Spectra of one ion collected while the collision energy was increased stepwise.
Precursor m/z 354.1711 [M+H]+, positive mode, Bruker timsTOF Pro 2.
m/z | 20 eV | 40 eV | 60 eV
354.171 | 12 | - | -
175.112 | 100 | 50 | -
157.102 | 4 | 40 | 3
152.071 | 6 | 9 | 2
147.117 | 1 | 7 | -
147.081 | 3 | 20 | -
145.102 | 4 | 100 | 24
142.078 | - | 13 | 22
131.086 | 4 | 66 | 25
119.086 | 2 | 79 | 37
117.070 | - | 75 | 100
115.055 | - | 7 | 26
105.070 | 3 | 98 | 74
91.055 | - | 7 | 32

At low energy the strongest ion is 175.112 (C12H15O+), but at high energy 117.070 (C9H9+) outgrows it.
fragments: 175.112 C12H15O+; 157.102 C12H13+; 147.081 C10H11O+; 145.102 C11H13+; 142.078 C11H10+; 131.086 C10H11+; 119.086 C9H11+; 117.070 C9H9+
formula: C21H23NO4
smiles: Cc1ccc(C2(C(=O)Nc3cccc4c3OCCO4)CCOCC2)cc1
